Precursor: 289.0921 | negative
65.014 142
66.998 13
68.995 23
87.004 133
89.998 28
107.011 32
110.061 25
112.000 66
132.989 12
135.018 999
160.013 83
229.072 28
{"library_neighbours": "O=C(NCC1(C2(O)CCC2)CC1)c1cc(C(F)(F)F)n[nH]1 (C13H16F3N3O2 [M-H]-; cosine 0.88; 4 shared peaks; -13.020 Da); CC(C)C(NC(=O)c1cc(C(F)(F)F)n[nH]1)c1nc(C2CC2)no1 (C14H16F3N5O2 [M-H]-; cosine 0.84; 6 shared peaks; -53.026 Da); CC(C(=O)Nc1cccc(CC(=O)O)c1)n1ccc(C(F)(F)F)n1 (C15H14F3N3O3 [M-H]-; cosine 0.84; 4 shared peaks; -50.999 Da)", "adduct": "[M-H]-", "formula": "C11H13F3N4O2", "fragments": "160.013 C5HF3N3-, 135.018 C4H2F3N2-, 65.014 C3HN2-", "smiles": "NC(=O)C1CCCN(C(=O)c2cc(C(F)(F)F)[nH]n2)C1", "name": "1-[3-(trifluoromethyl)-1H-pyrazole-5-carbonyl]piperidine-3-carboxamide", "instrument": "Bruker timsTOF Pro 2", "collision_energy": "60 eV", "ccs": "158.3"}
